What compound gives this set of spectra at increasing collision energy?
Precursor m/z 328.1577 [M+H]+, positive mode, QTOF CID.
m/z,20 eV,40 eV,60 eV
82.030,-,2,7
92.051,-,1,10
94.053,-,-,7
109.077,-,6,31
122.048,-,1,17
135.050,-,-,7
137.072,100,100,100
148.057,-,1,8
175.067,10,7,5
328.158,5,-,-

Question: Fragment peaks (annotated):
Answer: 175.067 C10H8FN2+; 137.072 C7H9N2O+
Question: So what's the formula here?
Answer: C17H18FN5O
Question: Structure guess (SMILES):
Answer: CCc1nn(C)cc1C(=O)NCc1ccn(-c2ccc(F)cc2)n1
